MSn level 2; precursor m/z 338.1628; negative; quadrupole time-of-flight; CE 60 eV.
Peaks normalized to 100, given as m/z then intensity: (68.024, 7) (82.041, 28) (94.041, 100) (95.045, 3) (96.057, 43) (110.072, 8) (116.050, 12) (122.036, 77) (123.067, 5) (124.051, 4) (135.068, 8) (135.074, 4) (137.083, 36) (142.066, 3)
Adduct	[M-H]-
Neutral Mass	339.1695
Precursor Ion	C18H20N5O2-
Fragments	137.083 C6H9N4-; 135.068 C6H7N4-; 122.036 C5H4N3O-; 116.050 C8H6N-; 110.072 C5H8N3-; 96.057 C4H6N3-; 94.041 C4H4N3-; 82.041 C3H4N3-
Formula	C18H21N5O2
Rdbe	11
Groups	amide, benzene ring, indole, morpholine
Smiles	C1OCCN(C(=O)CCc2ccc3[nH]ccc3c2)C1c1ncnn1C
Name	3-(1H-indol-5-yl)-1-[3-(1-methyl-1H-1,2,4-triazol-5-yl)morpholin-4-yl]propan-1-one
